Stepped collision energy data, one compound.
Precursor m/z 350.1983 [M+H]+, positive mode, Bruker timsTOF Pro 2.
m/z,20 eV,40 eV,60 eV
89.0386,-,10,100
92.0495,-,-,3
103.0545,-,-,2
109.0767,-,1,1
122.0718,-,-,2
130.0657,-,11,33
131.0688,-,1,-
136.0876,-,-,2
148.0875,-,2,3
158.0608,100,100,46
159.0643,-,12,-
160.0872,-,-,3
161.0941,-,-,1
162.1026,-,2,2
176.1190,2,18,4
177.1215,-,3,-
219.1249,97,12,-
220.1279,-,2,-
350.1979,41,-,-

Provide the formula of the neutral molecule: C20H23N5O
Identify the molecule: 2-[4-(5-cyclopropyl-1H-1,2,4-triazol-3-yl)piperidine-1-carbonyl]-1-methyl-1H-indole
Inferred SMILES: Cn1c(C(=O)N2CCC(c3n[nH]c(C4CC4)n3)CC2)cc2ccccc21
